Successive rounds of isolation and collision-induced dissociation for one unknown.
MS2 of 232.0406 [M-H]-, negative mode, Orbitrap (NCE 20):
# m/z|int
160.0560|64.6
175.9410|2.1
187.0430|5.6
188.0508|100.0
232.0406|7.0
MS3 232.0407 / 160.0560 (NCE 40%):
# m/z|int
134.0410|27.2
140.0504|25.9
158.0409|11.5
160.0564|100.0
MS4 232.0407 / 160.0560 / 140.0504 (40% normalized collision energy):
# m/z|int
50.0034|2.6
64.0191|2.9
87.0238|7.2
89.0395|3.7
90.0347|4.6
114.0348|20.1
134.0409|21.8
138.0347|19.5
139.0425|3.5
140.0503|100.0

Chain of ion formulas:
C12H7FNO3-, minus C2O3 gives C10H7FN-, minus FH gives C10H6N-
Q: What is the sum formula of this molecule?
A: C12H8FNO3
Q: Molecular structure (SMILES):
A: c1cc(=O)n(-c2ccc(F)cc2)cc1C(=O)O
